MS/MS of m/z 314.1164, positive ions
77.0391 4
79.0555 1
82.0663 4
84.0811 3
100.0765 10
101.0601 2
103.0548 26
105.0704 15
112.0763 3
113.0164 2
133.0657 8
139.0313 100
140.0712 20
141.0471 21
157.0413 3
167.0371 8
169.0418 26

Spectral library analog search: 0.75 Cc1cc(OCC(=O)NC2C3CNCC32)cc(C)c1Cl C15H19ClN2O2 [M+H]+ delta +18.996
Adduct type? [M+H]+
Monoisotopic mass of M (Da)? 313.1081
Identify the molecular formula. C15H20ClNO4
Telltale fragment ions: 77.0391 = phenyl
Give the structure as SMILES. Cc1cc(OCC(=O)NC(C)CCC(=O)O)cc(C)c1Cl
Instrument: Bruker timsTOF Pro 2
Which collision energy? 40 eV
CCS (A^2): 178.8
